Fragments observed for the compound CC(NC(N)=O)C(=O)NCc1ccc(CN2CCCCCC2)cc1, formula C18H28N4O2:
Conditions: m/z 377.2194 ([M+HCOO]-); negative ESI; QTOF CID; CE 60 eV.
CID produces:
> 30 %: 188.1444,288.2086
5–30 %: 121.0796,189.1053,190.1113,271.1797
≤ 5 %: 289.2062
CCS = 202.1
